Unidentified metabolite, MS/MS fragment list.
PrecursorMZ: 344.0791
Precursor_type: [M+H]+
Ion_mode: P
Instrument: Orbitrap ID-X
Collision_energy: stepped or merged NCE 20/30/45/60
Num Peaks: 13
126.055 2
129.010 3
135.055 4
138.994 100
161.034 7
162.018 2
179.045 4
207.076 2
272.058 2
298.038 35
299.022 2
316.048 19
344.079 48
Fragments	316.048 C15H11ClN3O3+; 298.038 C15H9ClN3O2+; 161.034 C8H5N2O2+; 138.994 C7H4ClO+; 135.055 C7H7N2O+
Formula	C17H14ClN3O3
Smiles	CCOC(=O)c1cnn2ccc(NC(=O)c3ccccc3Cl)cc12
